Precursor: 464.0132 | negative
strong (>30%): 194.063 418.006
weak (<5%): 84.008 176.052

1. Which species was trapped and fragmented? [M+HCOO]-
2. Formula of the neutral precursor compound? C17H14BrF4NO2
3. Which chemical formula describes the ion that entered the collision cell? C18H15BrF4NO4-
4. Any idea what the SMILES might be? O=C(Cc1ccc(F)cc1)NC(CO)c1ccc(Br)cc1C(F)(F)F
5. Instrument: Bruker timsTOF Pro 2
6. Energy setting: 20 eV
7. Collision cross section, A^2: 194.9
